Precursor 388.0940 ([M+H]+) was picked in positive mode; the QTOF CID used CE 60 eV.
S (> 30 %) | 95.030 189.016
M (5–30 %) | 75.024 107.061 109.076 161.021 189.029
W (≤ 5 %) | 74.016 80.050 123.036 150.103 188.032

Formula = C16H16F3N3O3S
Smiles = FC(F)(F)Oc1ccc(C(=O)N2CCS(=O)CC2c2cnn(C)c2)cc1
